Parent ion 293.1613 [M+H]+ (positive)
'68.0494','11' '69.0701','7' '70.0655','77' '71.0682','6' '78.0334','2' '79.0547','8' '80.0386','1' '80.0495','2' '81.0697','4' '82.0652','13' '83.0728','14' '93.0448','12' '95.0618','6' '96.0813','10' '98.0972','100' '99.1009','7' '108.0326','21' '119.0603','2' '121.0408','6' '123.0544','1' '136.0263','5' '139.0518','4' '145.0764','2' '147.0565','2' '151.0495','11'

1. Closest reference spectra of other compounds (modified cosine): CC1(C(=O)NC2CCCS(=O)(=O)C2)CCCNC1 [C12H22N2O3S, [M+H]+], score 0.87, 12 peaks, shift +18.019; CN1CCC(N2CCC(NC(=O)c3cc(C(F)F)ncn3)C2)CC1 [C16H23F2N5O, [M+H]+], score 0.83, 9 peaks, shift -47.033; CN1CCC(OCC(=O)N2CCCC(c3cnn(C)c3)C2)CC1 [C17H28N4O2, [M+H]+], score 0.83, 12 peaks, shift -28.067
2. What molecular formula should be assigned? C14H20N4O3
3. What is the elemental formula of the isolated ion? C14H21N4O3+
4. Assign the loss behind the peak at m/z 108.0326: C9H17N2O2
5. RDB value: 7
6. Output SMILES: COc1ncc(NC(=O)C2(C)CCCNC2)cc1C(N)=O
7. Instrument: Bruker timsTOF Pro 2
8. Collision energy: 60 eV
9. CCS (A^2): 178.5
